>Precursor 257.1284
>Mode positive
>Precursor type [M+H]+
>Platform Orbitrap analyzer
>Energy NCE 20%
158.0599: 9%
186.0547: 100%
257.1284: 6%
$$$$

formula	C15H16N2O2
fragments	186.0547 C11H8NO2+, 158.0599 C10H8NO+
groups	amide; benzene ring; pyridine
smiles	CC1CN(C(=O)COc2cccc3cccnc23)C1
